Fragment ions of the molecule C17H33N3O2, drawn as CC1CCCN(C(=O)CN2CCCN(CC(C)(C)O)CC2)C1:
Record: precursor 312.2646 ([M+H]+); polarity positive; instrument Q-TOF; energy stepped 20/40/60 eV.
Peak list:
intense: 312.265 [C17H34N3O2+]
moderate: 86.097 [C5H12N+] / 98.097 [C6H12N+] / 111.092 [C6H11N2+] / 112.100 [C6H12N2+] / 112.112 [C7H14N+] / 126.092 [C7H12NO+] / 185.165 [C10H21N2O+]
Collision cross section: 175.4
